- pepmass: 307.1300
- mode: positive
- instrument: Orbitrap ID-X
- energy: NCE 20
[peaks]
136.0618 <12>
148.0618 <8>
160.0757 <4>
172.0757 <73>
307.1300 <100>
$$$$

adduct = [M+H]+
candidate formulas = C8H15F5N6O (-0.1 ppm), C16H14N6O (-0.6 ppm), C10H19ClF4N4 (-2.3 ppm), C11H14F4N6 (+3.6 ppm); 20 CHNOPSFCl formulas within 5 ppm
formula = C16H14N6O
smiles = n1cnc(NCCc2coc(-c3ccccc3)n2)c2cn[nH]c12
